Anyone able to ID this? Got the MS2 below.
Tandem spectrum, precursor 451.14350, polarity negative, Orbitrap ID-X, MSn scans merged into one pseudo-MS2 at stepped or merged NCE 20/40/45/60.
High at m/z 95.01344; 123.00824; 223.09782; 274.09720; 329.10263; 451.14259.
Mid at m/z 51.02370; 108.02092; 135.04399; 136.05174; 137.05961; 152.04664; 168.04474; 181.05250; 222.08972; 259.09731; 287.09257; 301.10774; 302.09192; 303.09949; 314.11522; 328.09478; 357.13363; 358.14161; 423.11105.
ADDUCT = [M-H]-
NEUTRAL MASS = 452.1518
PRECURSOR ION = C23H23N4O4S-
FRAGMENTS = 423.11105 C21H19N4O4S-
NEUTRAL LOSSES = C2H4 (ethylene) to 423.11105
FORMULA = C23H24N4O4S
RDBE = 14
CLASS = Azoles / Imidazoles
GROUPS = aniline nitrogen, sulfonamide, benzene ring, imidazole, pyrimidine
SMILES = CCOc1ccc(S(=O)(=O)Nc2ccc(-c3cn4ccc(C)nc4n3)cc2)c(OCC)c1
